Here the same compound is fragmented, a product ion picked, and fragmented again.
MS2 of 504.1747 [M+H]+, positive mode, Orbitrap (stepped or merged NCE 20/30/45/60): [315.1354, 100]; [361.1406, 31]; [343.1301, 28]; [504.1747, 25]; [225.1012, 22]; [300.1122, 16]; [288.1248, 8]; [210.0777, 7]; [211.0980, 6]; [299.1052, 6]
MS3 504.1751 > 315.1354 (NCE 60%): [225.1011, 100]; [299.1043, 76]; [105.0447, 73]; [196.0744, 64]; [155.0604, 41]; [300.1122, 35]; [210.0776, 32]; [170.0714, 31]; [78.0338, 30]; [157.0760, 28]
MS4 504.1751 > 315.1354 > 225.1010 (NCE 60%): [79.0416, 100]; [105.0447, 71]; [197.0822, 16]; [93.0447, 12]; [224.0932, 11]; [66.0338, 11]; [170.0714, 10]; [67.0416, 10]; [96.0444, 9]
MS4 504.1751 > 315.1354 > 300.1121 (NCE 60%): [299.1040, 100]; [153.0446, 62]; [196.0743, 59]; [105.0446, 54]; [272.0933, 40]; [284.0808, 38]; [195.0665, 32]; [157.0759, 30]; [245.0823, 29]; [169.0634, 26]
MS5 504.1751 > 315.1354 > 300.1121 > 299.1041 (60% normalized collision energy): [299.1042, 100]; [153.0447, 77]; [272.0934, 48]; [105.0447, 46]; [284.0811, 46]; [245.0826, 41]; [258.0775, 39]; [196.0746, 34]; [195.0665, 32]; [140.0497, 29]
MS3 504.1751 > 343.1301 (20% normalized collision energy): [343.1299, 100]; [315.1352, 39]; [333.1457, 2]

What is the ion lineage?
C26H21F3N7O+ -(C7H6F3N)-> C19H15N6O+
formula	C26H20F3N7O
name	NVP-BHG712
smiles	c1(NC(=O)c2ccc(C)c(Nc3nc(-c4cccnc4)nc4c3cnn4C)c2)cccc(C(F)(F)F)c1
